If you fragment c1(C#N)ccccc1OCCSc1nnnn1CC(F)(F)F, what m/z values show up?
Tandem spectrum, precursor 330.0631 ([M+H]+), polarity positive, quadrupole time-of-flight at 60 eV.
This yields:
120.045/1.000 <C7H6NO+>
91.055/0.880
102.035/0.857
146.061/0.466 <C9H8NO+>
106.030/0.453
122.007/0.326
92.052/0.297
77.040/0.272
78.036/0.261
94.996/0.251
117.058/0.159
116.051/0.147
